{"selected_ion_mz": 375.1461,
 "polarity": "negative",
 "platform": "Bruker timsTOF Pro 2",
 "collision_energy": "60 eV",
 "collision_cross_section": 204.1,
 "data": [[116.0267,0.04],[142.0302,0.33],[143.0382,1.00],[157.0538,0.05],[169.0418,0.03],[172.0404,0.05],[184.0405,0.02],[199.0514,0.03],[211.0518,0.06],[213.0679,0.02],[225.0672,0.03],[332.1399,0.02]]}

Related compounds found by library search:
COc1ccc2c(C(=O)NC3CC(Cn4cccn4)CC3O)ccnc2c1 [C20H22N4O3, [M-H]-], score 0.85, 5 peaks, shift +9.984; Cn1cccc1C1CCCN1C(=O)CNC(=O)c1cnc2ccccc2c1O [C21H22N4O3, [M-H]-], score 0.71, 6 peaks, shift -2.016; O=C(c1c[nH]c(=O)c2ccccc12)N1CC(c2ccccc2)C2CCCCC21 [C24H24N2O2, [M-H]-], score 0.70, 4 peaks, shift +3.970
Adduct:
[M-H]-
Exact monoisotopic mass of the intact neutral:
376.1535
Provide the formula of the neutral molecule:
C21H20N4O3
Proposed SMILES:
NC(=O)c1ccc(N2CCN(C(=O)c3cnc4cc(O)ccc4c3)CC2)cc1
